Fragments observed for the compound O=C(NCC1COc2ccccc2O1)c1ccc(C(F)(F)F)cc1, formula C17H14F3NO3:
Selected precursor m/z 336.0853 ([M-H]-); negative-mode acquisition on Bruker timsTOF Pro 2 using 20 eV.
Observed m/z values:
[109.0298,79 "C6H5O2-"|135.0450,4 "C8H7O2-"|188.0328,100 "C8H5F3NO-"|336.0858,56 "C17H13F3NO3-"]
CCS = 177.5
